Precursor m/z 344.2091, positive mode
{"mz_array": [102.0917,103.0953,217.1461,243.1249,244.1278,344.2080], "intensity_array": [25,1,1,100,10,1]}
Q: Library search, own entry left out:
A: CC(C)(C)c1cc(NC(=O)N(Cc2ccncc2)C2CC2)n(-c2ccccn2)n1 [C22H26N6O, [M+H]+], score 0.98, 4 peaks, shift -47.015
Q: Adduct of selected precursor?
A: [M+H]+
Q: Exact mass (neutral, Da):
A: 343.2008
Q: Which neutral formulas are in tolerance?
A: C16H30N3O3P (-1.9 ppm), C9H27FN9O2P (+2.6 ppm), C18H25N5O2 (+2.9 ppm), C12H30ClN5O4 (+9.3 ppm); 27 CHNOPSFCl formulas within 10 ppm
Q: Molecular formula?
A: C18H25N5O2
Q: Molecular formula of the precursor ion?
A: C18H26N5O2+
Q: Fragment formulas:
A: 243.1249 C13H15N4O+, 102.0917 C5H12NO+
Q: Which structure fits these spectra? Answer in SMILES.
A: n1(-c2ccccn2)nc(C(C)(C)C)cc1NC(=O)N1CCCC1CO
Q: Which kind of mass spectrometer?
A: Bruker timsTOF Pro 2
Q: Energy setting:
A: 20 eV
Q: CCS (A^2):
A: 189.7
